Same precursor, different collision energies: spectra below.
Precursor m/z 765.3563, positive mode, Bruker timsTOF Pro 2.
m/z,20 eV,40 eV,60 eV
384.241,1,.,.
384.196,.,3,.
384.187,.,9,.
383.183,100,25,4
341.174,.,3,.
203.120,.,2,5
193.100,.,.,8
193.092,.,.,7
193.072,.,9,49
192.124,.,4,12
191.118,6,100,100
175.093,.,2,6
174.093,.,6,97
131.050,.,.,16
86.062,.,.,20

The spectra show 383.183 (C19H23N6O3+) as the strongest signal at low energy, with 191.118 (C11H15N2O+) taking its place at high energy.
1. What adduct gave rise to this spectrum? [2M+H]+
2. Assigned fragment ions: 383.183 C19H23N6O3+, 193.072 C8H9N4O2+, 191.118 C11H15N2O+, 174.093 C11H12NO+, 131.050 C9H7O+, 86.062 C4H8NO+
3. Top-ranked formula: C19H22N6O3
4. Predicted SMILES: Cn1c(=O)c2nc(CN3CCNC(=O)CC3c3ccccc3)[nH]c2n(C)c1=O
5. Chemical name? 1,3-dimethyl-8-[(5-oxo-7-phenyl-1,4-diazepan-1-yl)methyl]-2,3,6,9-tetrahydro-1H-purine-2,6-dione
